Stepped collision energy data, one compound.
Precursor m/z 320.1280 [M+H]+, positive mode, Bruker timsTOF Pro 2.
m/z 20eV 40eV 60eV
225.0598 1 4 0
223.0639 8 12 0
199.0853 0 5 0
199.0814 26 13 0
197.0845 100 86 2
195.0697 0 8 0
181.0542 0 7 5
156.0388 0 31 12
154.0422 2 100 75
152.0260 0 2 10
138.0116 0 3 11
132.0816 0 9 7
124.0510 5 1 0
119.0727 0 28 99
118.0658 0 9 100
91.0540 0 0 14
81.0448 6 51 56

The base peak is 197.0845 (C10H14ClN2+) when the collision energy is low and 118.0658 (C8H8N+) when it is high.
Q: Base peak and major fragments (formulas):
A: 223.0639 C11H12ClN2O+; 197.0845 C10H14ClN2+; 154.0422 C8H9ClN+; 152.0260 C8H7ClN+; 138.0116 C7H5ClN+; 119.0727 C8H9N+; 118.0658 C8H8N+; 81.0448 C4H5N2+
Q: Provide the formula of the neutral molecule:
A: C15H18ClN5O
Q: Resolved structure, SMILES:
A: O=C(NCc1cc[nH]n1)N1CCN(c2cccc(Cl)c2)CC1
